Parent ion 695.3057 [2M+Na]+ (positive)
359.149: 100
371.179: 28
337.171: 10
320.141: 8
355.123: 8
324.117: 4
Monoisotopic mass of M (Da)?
336.1586
Candidate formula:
C19H20N4O2
What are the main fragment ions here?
359.149 C19H20N4NaO2+
Instrument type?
Bruker timsTOF Pro 2
Energy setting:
stepped 20/40/60 eV
Collision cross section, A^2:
254.9
